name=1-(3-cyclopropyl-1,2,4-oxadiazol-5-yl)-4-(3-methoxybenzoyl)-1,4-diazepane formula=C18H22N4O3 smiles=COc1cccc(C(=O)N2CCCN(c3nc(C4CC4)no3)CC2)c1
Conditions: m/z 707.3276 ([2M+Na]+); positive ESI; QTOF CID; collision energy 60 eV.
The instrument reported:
above 30% of base peak: 300.1708,365.1595 | 5-30%: 175.0758,257.1263,282.1214 | below 5%: 135.0439,135.0483,218.1175
Collision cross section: 253.6
